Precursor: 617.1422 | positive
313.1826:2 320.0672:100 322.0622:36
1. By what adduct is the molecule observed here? [2M+Na]+
2. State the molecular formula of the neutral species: C14H16ClNO4
3. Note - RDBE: 7
4. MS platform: Bruker timsTOF Pro 2
5. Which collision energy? 20 eV
6. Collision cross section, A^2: 249.7
